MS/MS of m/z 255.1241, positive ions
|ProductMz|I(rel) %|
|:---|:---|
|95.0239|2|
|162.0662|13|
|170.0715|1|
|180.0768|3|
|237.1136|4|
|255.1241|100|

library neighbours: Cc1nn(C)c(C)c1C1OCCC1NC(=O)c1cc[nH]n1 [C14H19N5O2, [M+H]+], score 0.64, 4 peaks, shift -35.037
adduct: [M+H]+
formula: C14H14N4O
fragments: 237.1136 C14H13N4+; 162.0662 C8H8N3O+
smiles: Nc1nc(C2CC2)ncc1C(=O)Nc1ccccc1
instrument: Orbitrap ID-X
collision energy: NCE 20%
